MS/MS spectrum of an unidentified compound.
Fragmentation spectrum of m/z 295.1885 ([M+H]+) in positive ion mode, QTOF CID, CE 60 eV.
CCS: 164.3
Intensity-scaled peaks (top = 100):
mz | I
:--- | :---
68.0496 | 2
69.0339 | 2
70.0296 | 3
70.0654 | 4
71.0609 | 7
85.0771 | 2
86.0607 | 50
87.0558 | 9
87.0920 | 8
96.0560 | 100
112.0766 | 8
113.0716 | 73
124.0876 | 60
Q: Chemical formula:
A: C13H22N6O2
Q: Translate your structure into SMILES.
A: N1CCN(C(=O)NCc2nn(CC)nc2C)C(C)CC1=O
Q: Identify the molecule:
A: N-[(2-ethyl-5-methyl-2H-1,2,3-triazol-4-yl)methyl]-7-methyl-5-oxo-1,4-diazepane-1-carboxamide
